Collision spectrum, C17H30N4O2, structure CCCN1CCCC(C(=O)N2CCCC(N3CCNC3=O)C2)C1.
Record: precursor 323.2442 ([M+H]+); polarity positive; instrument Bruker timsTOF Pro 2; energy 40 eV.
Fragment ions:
strong (>30%): 126.1282 154.1232
medium (5-30%): 84.0812 86.0968 98.0968 170.1297 323.2457
weak (<5%): 152.1076
